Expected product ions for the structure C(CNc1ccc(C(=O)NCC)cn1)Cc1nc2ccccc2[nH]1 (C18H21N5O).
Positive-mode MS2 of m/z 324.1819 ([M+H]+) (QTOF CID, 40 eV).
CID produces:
131.061 6.3
157.076 2.4
159.092 100.0
279.125 9.6
307.156 4.4
Collision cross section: 183.3
